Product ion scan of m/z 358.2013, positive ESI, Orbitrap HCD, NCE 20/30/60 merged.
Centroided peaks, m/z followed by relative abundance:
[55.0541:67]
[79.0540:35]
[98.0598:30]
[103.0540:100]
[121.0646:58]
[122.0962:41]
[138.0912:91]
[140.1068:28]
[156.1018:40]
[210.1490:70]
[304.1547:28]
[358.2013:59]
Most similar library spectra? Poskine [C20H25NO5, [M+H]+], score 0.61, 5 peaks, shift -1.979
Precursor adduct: [M]+
What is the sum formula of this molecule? C21H28NO4+
Any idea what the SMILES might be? C[N+]1(CC2CC2)C2CC(OC(=O)C(CO)c3ccccc3)CC1C1OC12
Library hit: cimetropium
